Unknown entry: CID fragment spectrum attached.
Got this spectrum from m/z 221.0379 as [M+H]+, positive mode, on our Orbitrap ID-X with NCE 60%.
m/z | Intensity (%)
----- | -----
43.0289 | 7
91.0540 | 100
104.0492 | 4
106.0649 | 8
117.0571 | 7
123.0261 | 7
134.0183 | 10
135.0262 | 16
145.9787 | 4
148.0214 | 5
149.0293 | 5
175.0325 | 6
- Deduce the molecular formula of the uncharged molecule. C10H8N2O2S
- Does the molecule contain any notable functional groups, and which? carboxylic acid, aniline nitrogen, benzene ring, thiazole
- Structure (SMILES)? Nc1nc(-c2ccc(C(=O)O)cc2)cs1
